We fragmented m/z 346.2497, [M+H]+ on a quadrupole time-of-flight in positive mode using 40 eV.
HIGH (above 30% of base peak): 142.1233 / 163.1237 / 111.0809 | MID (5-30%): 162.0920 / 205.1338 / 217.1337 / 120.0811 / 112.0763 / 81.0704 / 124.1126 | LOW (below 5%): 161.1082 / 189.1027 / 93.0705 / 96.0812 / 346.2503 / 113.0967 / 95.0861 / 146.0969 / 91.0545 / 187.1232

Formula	C20H31N3O2
Name	3-{[(4-methyloxan-4-yl)methyl]amino}-1-(4-phenylpiperazin-1-yl)propan-1-one
Smiles	CC1(CNCCC(=O)N2CCN(c3ccccc3)CC2)CCOCC1
